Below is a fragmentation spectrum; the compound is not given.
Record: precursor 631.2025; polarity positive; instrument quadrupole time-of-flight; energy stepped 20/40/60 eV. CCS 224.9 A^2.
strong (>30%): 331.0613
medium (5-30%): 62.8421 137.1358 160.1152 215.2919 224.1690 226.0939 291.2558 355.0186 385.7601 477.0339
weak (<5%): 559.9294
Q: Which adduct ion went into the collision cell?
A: [2M+Na]+
Q: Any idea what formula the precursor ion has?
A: C26H36F4N4NaO4S2+
Q: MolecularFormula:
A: C13H18F2N2O2S
Q: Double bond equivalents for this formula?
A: 5
Q: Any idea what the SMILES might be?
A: Cc1ccc(CNC(=O)N2CCC(F)(F)C(CO)C2)s1
Q: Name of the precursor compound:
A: 4,4-difluoro-3-(hydroxymethyl)-N-[(5-methylthiophen-2-yl)methyl]piperidine-1-carboxamide
